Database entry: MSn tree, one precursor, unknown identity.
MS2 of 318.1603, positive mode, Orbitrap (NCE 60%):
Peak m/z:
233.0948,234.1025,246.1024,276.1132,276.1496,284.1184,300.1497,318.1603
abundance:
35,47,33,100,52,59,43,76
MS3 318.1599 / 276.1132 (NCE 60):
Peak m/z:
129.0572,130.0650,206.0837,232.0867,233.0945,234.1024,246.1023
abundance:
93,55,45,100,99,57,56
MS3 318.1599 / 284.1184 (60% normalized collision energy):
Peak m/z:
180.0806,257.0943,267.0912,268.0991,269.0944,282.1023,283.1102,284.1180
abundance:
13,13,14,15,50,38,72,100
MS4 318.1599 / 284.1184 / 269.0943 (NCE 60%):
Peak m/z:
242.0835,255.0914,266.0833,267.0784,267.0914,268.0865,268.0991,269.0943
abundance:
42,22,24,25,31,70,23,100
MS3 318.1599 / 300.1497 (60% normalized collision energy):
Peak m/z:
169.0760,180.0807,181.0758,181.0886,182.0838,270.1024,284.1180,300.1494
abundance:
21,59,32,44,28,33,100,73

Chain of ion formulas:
C20H20N3O+, minus C3H6 gives C17H14N3O+
C20H20N3O+, minus CH6O gives C19H14N3+, minus CH3 gives C18H11N3+
C20H20N3O+, minus H2O gives C20H18N3+
1. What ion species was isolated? [M+H]+
2. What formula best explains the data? C20H19N3O
3. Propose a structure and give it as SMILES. CC1(C)CC(=O)c2c(nn(-c3ccccc3)c2-c2cccnc2)C1
